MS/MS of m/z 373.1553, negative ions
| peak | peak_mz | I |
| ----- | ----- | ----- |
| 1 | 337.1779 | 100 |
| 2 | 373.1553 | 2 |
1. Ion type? [M+Cl]-
2. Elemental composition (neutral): C18H22N6O
3. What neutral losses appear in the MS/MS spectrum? ClH (hydrogen chloride) to 337.1779
4. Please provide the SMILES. c1cccn1C(CC(C)C)C(=O)Nc1cccc(-n2nnnc2C)c1
5. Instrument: Orbitrap ID-X
6. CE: NCE 15%
